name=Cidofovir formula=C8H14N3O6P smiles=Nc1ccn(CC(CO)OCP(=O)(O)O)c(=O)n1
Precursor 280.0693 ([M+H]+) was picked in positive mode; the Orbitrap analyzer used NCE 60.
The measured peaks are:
57.0333 143
64.9785 138
69.0445 117
81.0445 221
95.0238 137
107.0599 53
112.0503 999
112.9994 121
124.0509 43
150.0658 88
214.0381 128
